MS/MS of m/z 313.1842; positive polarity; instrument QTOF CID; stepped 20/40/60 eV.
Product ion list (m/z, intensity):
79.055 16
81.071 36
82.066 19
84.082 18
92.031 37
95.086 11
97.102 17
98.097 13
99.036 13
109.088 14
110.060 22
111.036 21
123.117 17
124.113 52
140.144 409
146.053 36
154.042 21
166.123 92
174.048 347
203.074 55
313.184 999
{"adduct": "[M+H]+", "neutral_mass": "312.1762", "precursor_ion": "C15H23F2N4O+", "fragments": "203.074 C7H9F2N4O+; 174.048 C6H6F2N3O+; 166.123 C10H16NO+; 146.053 C5H6F2N3+; 140.144 C9H18N+; 124.113 C8H14N+; 81.071 C6H9+", "formula": "C15H22F2N4O", "rdbe": "6", "groups": "urea, pyrazole", "smiles": "c1(NC(=O)N2CC=C(C(C)(C)C)CC2)cnn(CC(F)F)c1"}
